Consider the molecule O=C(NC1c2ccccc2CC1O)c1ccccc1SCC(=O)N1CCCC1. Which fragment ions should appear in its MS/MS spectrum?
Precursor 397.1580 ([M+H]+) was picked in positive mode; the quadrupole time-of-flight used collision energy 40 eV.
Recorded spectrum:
70.065,0.032|72.081,0.040|84.081,1.000|98.060,0.071|105.071,0.028|115.055,0.039|133.066,0.222|137.006,0.053|151.022,0.261|152.019,0.089|206.064,0.524|208.062,0.040|220.080,0.135|247.091,0.096|248.074,0.212|266.064,0.037
